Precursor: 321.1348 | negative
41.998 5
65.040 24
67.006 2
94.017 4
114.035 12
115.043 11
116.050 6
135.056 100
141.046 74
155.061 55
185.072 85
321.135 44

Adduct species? [M-H]-
What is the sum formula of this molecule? C18H18N4O2
Formula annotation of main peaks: 185.072 C11H9N2O-, 141.046 C9H5N2-, 135.056 C7H7N2O-
Determine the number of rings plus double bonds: 12
Please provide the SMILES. O=C(NCCn1cnc(C2CC2)cc1=O)c1ccc2cc[nH]c2c1
Instrument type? Orbitrap ID-X, MSn scans merged into one pseudo-MS2
Collision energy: stepped or merged NCE 20/40/45/60
